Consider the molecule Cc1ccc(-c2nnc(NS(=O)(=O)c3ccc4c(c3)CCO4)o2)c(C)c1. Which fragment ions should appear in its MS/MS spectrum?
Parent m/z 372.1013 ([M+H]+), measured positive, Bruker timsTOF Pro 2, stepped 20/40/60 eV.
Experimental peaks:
STRONG [> 30 %] | 91.055 [C7H7+] 119.050 [C8H7O+] 135.045 183.012 [C8H7O3S+] 372.102 [C18H18N3O4S+]
WEAK [≤ 5 %] | 107.050 [C7H7O+] 147.056
Ion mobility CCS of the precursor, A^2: 191.8
